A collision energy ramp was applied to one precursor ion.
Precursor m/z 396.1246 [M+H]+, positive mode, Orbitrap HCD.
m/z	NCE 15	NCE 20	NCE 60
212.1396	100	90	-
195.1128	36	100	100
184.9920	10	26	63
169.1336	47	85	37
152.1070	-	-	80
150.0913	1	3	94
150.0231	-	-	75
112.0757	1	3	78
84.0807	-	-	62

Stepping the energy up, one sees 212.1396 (C10H18N3O2+) lose its lead to 195.1128 (C10H15N2O2+).
FRAGMENTS	212.1396 C10H18N3O2+, 195.1128 C10H15N2O2+, 184.9920 C9H7Cl2+, 169.1336 C9H17N2O+, 152.1070 C9H14NO+, 150.0913 C9H12NO+, 150.0231 C9H7Cl+, 112.0757 C6H10NO+
FORMULA	C19H23Cl2N3O2
SMILES	O=C1CC(C2CCCCN2C(=O)NC2CCc3c2ccc(Cl)c3Cl)CN1
